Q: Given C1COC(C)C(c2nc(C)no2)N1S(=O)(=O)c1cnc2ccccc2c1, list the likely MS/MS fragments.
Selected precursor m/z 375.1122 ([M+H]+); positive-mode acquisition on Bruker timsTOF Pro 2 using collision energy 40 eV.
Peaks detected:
{98.061, 100%} [C5H8NO+]  {118.065, 4%}  {128.050, 19%} [C9H6N+]  {129.057, 15%} [C9H7N+]  {130.065, 21%} [C9H8N+]  {146.060, 11%}  {194.028, 18%} [C9H8NO2S+]
